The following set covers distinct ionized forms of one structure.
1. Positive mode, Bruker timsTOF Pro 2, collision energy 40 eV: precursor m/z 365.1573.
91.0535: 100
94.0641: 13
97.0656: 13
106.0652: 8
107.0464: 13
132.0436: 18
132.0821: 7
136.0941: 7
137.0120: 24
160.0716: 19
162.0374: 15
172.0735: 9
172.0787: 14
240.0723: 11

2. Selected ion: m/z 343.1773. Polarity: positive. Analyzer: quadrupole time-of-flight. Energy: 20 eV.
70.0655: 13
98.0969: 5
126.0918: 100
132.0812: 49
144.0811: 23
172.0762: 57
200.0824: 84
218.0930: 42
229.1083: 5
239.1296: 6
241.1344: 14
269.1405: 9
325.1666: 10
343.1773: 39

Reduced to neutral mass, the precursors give 342.1681 from 365.1573 as [M+Na]+, 342.1700 from 343.1773 as [M+H]+.
formula: C18H22N4O3
fragments: from the [M+Na]+ precursor, 240.0723 C11H11N3NaO2+, 132.0436 C8H6NO+, 106.0652 C7H8N+, 94.0641 C6H8N+, 91.0535 C7H7+
smiles: Cc1ccc(-n2nnc(C(=O)N(CC(C)C(=O)O)C3CC3)c2C)cc1
